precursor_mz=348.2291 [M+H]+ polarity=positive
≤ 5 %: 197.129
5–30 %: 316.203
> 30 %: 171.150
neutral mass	347.2209
formula	C19H29N3O3
fragments	316.203 C18H26N3O2+, 171.150 C9H19N2O+
groups	methoxy, tertiary amine, urea, benzene ring, piperazine
smiles	c1ccccc1C(CNC(=O)N1CCN(C2CCOCC2)CC1)OC
instrument	Bruker timsTOF Pro 2
collision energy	20 eV
ccs	182.2
